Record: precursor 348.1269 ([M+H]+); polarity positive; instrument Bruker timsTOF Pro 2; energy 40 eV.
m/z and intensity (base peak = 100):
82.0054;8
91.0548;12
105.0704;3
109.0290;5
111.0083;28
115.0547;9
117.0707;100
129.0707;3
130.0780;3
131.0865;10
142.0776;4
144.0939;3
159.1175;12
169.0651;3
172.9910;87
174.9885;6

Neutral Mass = 347.1191
Precursor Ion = C18H22NO4S+
Fragments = 172.9910 C6H5O4S+, 159.1175 C12H15+, 131.0865 C10H11+, 117.0707 C9H9+, 91.0548 C7H7+
Formula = C18H21NO4S
Rdbe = 9
Groups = amide, sulfone, benzene ring, furan
Name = N-[(2,2-dimethyl-1-phenylcyclopropyl)methyl]-5-methanesulfonylfuran-2-carboxamide
Smiles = CC1(C)CC1(CNC(=O)c1ccc(S(C)(=O)=O)o1)c1ccccc1
